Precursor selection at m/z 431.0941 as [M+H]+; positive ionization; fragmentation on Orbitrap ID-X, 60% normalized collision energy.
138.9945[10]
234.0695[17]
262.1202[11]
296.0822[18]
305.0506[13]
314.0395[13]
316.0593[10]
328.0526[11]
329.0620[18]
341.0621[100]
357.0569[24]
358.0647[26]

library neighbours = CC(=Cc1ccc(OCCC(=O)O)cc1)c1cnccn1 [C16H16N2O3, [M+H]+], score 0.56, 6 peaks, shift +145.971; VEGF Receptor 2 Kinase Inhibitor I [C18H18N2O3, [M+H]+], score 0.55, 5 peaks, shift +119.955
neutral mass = 430.0866
formula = C20H19ClN4O3S
smiles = n1nc2n(c1C)-c1sc(CO)c(C)c1C(c1ccc(Cl)cc1)=NC2CC(=O)OC
